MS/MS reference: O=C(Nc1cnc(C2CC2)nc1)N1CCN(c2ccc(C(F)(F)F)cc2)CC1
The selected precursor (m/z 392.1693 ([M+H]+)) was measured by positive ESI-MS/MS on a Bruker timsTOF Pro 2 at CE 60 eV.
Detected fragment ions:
211.105 (7) / 188.068 (5) / 169.070 (5) / 162.067 (100) / 135.046 (6) / 134.035 (51) / 107.061 (10) / 106.040 (10).
Ion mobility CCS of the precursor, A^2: 184.6
